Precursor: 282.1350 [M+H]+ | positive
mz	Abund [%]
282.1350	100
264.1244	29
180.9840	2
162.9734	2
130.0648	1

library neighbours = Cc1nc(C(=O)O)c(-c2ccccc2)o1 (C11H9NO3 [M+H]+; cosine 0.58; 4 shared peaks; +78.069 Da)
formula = C15H15N5O
smiles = Cc1nc(C(=O)Nc2cc3n(n2)CCCC3)ccc1C#N
instrument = Orbitrap ID-X
collision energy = NCE 20
